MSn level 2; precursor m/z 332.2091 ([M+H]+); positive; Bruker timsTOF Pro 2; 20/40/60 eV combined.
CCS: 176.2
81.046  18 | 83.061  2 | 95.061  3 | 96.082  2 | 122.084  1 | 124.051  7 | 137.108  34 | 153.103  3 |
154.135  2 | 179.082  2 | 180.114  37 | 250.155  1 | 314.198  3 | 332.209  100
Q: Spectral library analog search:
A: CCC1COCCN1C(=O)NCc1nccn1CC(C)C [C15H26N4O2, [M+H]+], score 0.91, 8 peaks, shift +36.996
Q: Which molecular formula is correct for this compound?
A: C17H25N5O2
Q: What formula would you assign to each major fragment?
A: 180.114 C9H14N3O+, 153.103 C8H13N2O+, 137.108 C8H13N2+, 124.051 C5H6N3O+, 81.046 C4H5N2+
Q: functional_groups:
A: amide; imidazole; pyrazole
Q: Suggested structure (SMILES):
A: N(Cc1nccn1CC(C)C)C(=O)C1CCOC1c1ccnn1C
